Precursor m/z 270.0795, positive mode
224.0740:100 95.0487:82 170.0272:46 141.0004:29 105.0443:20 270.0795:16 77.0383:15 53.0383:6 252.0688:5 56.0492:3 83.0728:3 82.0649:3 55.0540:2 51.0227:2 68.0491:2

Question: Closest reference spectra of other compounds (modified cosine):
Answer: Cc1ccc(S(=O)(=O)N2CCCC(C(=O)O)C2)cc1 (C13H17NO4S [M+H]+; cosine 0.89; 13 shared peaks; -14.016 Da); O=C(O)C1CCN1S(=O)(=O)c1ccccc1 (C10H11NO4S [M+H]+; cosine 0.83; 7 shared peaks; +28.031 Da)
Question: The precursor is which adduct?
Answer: [M+H]+
Question: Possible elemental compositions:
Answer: C12H15NO4S (+0.2 ppm), C11H13FN3O2P (-2.7 ppm), C13H8FN5O (+3.5 ppm); 11 CHNOPSFCl formulas within 5 ppm
Question: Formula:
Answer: C12H15NO4S
Question: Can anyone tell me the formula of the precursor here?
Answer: C12H16NO4S+
Question: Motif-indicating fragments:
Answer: 77.0383 = phenyl
Question: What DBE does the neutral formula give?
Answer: 6
Question: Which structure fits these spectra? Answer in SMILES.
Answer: O=C(O)C1CCCN(S(=O)(=O)c2ccccc2)C1
Question: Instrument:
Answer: Orbitrap ID-X
Question: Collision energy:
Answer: merged NCE 20/30/60
